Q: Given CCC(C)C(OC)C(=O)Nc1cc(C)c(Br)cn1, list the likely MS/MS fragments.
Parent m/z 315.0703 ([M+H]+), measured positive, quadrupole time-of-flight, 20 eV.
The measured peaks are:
97.0655 20
101.0968 219
186.9871 172
212.9661 807
226.9824 25
255.0498 209
265.0347 68
283.0444 405
315.0709 999
CCS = 167.3
